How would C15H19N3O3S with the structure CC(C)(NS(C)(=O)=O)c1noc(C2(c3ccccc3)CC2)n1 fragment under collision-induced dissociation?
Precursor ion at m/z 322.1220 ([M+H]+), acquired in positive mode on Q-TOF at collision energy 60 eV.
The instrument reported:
	115.055, 100%
	117.070, 53%
	91.055, 53%
	103.055, 4%
CCS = 170.4
